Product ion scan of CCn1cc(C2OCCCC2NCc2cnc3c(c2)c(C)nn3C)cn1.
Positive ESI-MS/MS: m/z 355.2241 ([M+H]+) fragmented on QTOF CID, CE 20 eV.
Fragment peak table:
- {160.0875, 100}
- {355.2230, 21}
- {162.1031, 16}
- {194.1291, 9}
- {338.1975, 4}
- {256.1555, 3}
Collision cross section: 192.4
